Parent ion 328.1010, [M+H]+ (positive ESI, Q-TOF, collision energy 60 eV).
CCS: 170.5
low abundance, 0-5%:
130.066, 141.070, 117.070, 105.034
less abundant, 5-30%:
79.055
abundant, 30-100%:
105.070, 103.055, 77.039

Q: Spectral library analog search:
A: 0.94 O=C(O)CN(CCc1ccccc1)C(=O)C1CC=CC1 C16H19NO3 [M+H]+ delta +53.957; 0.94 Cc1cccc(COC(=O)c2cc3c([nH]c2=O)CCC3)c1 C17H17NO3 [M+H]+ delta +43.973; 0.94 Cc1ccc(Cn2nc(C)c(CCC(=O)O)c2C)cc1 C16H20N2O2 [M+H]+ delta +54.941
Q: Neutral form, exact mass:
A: 327.0929
Q: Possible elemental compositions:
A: C10H19ClFN5O2S (+1.6 ppm), C18H17NO3S (+2.5 ppm), C10H16ClF2N5O3 (+8.4 ppm); 63 CHNOPSFCl formulas within 10 ppm
Q: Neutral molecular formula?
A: C18H17NO3S
Q: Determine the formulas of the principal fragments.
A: 130.066 C9H8N+, 105.070 C8H9+, 103.055 C8H7+, 79.055 C6H7+, 77.039 C6H5+
Q: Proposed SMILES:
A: c1cccc(-c2nc(CS(=O)(=O)Cc3ccccc3C)co2)c1
